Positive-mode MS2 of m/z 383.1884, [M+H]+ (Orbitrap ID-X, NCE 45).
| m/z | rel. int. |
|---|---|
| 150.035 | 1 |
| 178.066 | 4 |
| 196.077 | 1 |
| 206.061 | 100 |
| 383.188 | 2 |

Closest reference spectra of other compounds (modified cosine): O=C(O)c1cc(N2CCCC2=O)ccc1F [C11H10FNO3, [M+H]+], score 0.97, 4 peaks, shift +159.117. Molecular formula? C21H23FN4O2. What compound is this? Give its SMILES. Cc1ccncc1N1CCN(C(=O)c2cc(N3CCCC3=O)ccc2F)CC1.
